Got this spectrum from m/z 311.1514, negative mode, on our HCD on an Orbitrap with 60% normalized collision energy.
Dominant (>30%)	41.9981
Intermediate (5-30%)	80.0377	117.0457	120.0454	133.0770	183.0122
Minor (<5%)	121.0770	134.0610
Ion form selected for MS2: [M-H]-. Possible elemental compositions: C17H20N4O2 (+0.2 ppm), C17H28OS2 (+1.7 ppm), C12H23F3N4S (-2.8 ppm); 15 CHNOPSFCl formulas within 5 ppm. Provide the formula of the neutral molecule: C17H20N4O2. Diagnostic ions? 41.9981 = cyanate. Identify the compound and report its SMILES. CNC(=O)c1cccc(C(=O)N2CCCCC2c2ccn[nH]2)c1.
